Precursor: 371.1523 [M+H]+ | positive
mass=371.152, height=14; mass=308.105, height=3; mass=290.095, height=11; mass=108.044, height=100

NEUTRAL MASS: 370.1441
FORMULA: C19H19FN4O3
FRAGMENTS: 290.095 C14H13FN3O3+; 108.044 C6H6NO+
GROUPS: amide, benzene ring, piperidine, pyrimidine, aryl fluoride
SMILES: C1CC(n2c(=O)[nH]c3ccc(F)cc3c2=O)CCN1C(=O)c1cccn1C
INSTRUMENT: Orbitrap ID-X
COLLISION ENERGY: NCE 20%
